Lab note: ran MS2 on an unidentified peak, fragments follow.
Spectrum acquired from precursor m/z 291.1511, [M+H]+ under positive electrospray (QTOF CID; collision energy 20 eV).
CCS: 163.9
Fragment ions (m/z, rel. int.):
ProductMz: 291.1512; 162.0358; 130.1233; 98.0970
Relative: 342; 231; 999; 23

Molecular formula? C16H19FN2O2
Annotated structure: COCC1(C)CCN(C(=O)c2c[nH]c3cccc(F)c23)C1
